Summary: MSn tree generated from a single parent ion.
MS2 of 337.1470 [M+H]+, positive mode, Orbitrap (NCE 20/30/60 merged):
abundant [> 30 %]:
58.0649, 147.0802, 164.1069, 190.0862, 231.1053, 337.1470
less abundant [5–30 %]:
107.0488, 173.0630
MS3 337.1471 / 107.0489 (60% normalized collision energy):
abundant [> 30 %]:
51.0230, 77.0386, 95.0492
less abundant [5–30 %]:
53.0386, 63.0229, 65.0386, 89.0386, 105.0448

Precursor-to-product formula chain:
C16H19F2N4O2+, minus C9H12F2N4O gives C7H7O+
Molecular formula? C16H18F2N4O2
SMILES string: CC1COc2ccccc2CN1C(=O)Nc1ccn(CC(F)F)n1
